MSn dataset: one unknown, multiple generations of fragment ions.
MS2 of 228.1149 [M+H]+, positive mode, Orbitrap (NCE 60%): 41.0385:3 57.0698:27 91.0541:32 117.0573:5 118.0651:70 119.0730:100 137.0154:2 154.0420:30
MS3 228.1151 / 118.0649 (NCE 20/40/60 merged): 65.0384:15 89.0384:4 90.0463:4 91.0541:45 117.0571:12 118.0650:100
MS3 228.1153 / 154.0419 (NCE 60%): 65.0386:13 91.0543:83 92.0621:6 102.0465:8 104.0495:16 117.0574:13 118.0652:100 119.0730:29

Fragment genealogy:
C12H19ClNO+, minus C4H11ClO gives C8H8N+
C12H19ClNO+, minus C4H10O gives C8H9ClN+
formula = C12H18ClNO
class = Benzenoids > Benzene and substituted derivatives > Halobenzenes
smiles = CC(C)(C)NCC(O)c1ccccc1Cl
